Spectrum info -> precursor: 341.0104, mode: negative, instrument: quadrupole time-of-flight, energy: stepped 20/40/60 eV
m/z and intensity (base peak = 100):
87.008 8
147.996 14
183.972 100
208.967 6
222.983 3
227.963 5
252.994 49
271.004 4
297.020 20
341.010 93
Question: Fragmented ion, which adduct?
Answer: [M-H]-
Question: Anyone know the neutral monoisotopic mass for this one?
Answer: 342.0174
Question: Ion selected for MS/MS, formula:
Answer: C14H11Cl2N2O4-
Question: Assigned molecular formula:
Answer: C14H12Cl2N2O4
Question: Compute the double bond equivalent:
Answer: 9
Question: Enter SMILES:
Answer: O=C(O)C1CN(C(=O)c2[nH]c3ccc(Cl)cc3c2Cl)CCO1
